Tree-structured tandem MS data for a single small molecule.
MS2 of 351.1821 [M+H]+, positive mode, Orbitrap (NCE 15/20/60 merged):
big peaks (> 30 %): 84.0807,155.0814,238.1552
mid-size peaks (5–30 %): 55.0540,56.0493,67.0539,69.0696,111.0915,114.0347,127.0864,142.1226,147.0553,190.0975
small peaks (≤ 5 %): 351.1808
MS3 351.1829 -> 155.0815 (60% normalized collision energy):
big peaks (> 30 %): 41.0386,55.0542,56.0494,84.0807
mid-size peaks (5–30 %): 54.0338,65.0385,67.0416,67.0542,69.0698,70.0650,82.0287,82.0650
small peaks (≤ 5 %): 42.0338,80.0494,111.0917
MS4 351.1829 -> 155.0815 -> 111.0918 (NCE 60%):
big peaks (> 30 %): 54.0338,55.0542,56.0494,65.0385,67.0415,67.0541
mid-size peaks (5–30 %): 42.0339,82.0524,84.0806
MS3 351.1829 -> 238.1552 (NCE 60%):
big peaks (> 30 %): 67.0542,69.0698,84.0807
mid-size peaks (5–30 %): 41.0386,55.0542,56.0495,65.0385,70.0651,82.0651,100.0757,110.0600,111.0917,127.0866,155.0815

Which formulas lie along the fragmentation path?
C17H24FN4O3+ -(C10H13FN2O)-> C7H11N2O2+ -(CO2)-> C6H11N2+
C17H24FN4O3+ -(C5H4FNO)-> C12H20N3O2+
1. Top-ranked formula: C17H23FN4O3
2. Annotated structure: O=C1NCCCCC1NC(=O)N1CCC(Oc2ncccc2F)CC1
